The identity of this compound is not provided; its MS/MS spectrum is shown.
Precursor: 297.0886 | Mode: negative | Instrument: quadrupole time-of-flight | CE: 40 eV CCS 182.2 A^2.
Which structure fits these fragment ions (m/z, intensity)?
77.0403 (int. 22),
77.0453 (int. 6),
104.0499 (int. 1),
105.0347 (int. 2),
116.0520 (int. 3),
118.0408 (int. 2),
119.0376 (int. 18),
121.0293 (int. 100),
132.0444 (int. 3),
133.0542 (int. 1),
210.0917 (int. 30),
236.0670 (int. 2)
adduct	[M-H]-
formula	C16H14N2O4
smiles	NC(=O)C(NC(=O)c1ccc(C(=O)O)cc1)c1ccccc1
